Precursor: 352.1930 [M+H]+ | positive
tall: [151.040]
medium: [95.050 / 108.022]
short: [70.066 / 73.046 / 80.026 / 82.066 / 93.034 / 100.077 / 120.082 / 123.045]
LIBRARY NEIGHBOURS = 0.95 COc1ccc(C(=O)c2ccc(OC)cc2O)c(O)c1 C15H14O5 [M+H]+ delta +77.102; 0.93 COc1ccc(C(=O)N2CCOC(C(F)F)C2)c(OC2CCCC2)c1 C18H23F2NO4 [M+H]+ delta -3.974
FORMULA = C19H26FNO4
FRAGMENTS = 151.040 C8H7O3+, 82.066 C5H8N+
SMILES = C1CCCCC1Oc1cc(OC)ccc1C(=O)N1CCC(F)(CO)C1
INSTRUMENT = Bruker timsTOF Pro 2
COLLISION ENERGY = 60 eV
CCS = 187.8
